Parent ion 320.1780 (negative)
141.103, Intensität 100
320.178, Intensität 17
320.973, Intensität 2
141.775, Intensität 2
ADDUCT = [M-H-H2O]-
CANDIDATE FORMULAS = C11H27FN7O2P (+3.1 ppm), C20H25N3O2 (+3.4 ppm), C12H29N5O4S (+5.4 ppm), C17H29N3O2S (-6.5 ppm); 28 CHNOPSFCl formulas within 10 ppm
FORMULA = C20H25N3O2
GROUPS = amide, methoxy, tertiary amine, benzene ring, pyridine, piperidine
SMILES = COC(C(=O)NC1CCN(Cc2cccnc2)CC1)c1ccccc1
INSTRUMENT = Bruker timsTOF Pro 2
COLLISION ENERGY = stepped 20/40/60 eV
CCS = 179.8
